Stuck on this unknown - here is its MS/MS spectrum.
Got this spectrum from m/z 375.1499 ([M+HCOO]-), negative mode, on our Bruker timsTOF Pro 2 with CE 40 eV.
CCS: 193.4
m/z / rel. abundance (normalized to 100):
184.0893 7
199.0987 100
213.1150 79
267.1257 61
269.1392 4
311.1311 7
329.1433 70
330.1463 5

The [M+HCOO]- assignment implies a neutral mass of 375.1499 - 44.9982 = 330.1517 Da.
Elemental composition C17H22N4OS (+0.8 ppm, RDBE 9), picked from 45 formulas within 10 ppm.
Given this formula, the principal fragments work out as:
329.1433 C17H21N4OS-, loss of formic acid from the adduct (CH2O2)
311.1311 C17H19N4S-, loss of CH4O3
269.1392 C15H17N4O-, loss of C3H6O2S
267.1257 C15H15N4O-, loss of C3H8O2S
213.1150 C12H13N4-, loss of C6H10O3S
199.0987 C11H11N4-, loss of C7H12O3S
184.0893 C11H10N3-, loss of C7H13NO3S
Bond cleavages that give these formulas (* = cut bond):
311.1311 *C1(CNc2nc(-c3ccncc3)nc(C)c2C)CCSCC1
213.1150 *CNc1nc(-c2ccncc2)nc(C)c1C
199.0987 *Nc1nc(-c2ccncc2)nc(C)c1C
184.0893 *c1nc(-c2ccncc2)nc(C)c1C
Formula C17H22N4OS - structure Cc1nc(-c2ccncc2)nc(NCC2(O)CCSCC2)c1C.
